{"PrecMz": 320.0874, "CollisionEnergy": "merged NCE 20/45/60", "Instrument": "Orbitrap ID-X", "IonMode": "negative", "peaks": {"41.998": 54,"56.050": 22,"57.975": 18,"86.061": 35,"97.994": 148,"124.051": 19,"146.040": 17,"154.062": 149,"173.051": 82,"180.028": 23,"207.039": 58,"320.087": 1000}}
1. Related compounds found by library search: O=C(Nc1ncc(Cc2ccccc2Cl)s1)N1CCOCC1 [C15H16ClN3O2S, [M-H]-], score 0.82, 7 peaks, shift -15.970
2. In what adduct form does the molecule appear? [M-H]-
3. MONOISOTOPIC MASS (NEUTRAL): 321.0947
4. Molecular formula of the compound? C15H16FN3O2S
5. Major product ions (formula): 207.039 C10H8FN2S-; 97.994 C3H2N2S-; 41.998 CNO-
6. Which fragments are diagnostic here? 41.998 = cyanate
7. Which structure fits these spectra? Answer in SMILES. O=C(Nc1ncc(Cc2cccc(F)c2)s1)N1CCOCC1
